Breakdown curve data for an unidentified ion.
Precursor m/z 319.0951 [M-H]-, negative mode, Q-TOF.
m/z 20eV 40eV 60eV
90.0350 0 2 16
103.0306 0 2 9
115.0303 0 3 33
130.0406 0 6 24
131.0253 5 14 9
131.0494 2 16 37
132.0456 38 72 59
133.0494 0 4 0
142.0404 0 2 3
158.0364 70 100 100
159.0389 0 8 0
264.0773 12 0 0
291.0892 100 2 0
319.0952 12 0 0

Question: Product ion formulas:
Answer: 132.0456 C8H6NO-; 131.0253 C7H3N2O-; 130.0406 C7H4N3-; 115.0303 C7H3N2-; 90.0350 C6H4N-
Question: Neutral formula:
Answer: C16H12N6O2
Question: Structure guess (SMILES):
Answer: Cc1ccc2oc(C(=O)Nc3ccc(-n4cnnn4)cc3)cc2n1
